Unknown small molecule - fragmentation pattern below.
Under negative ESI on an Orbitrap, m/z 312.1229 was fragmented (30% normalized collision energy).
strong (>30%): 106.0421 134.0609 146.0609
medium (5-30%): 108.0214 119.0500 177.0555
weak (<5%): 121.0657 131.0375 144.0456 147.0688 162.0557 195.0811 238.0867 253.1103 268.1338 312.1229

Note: [M-H]- assumed; M = 312.1229 + 1.0073 = 313.1302 Da.
Got 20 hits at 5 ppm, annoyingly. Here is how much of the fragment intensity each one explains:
C12H20N5O3P -0.6 ppm, 99%
C11H16FN7O3 +1.0 ppm, 99%
C13H20ClN5O2 -1.2 ppm, 98%
C18H19NO4 -3.9 ppm, 99%
Tied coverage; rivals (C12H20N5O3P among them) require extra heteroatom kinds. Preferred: C18H19NO4, -3.9 ppm, RDBE 10.
Formulas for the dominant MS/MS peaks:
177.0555 C10H9O3-, loss of C8H9NO
146.0609 C9H8NO-, loss of C9H10O3
134.0609 C8H8NO-, loss of C10H10O3
119.0500 C8H7O-, loss of C10H11NO3
106.0421 C7H6O-, loss of C11H12NO3
Fragment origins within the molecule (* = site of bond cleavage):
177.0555 *C(Cc1ccccc1OC)C(=O)O
146.0609 *C(*)N(C)C(=O)c1ccccc1
134.0609 *N(C)C(=O)c1ccccc1
119.0500 *Cc1ccccc1OC
This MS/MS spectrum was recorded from COc1ccccc1CC(C(=O)O)N(C)C(=O)c1ccccc1, which has the formula C18H19NO4.
What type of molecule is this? Carboxylic acids and derivatives / Amino acids, peptides, and analogues
